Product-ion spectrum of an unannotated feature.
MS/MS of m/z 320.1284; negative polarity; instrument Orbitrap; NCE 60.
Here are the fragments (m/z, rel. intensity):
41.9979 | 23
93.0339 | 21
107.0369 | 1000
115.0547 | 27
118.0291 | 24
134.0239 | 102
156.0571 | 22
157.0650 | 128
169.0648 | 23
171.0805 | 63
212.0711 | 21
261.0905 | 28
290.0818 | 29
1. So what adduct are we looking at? [M-H]-
2. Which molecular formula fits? C20H19NO3
3. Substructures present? amide; methoxy; benzene ring; furan
4. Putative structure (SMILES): CCc1oc(-c2ccccc2)cc1C(=O)Nc1ccc(OC)cc1
